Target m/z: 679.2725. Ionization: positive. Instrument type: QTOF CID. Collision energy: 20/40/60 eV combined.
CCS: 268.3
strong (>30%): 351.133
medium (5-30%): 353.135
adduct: [2M+Na]+
formula: C18H20N2O4
precursor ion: C36H40N4NaO8+
